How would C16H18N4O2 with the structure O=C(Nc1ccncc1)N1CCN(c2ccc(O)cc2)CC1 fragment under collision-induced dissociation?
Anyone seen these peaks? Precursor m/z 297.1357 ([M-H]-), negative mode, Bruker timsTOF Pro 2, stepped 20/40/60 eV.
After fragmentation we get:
major [> 30 %]: 107.0377, 120.0460 [C7H6NO-], 177.1037 [C10H13N2O-], 297.1366 [C16H17N4O2-]. moderate [5–30 %]: 93.0466 [C5H5N2-]. minor [≤ 5 %]: 203.0802.
CCS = 178.4
